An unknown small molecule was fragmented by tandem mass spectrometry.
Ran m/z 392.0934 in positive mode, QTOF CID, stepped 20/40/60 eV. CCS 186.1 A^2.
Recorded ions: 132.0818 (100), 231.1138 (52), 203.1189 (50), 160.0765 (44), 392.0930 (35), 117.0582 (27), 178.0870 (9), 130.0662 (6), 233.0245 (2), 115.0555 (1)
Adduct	[M+H]+
Formula	C19H19Cl2N3O2
Smiles	CN(CC(=O)Nc1c(Cl)cccc1Cl)C(=O)C1CCCc2cccnc21
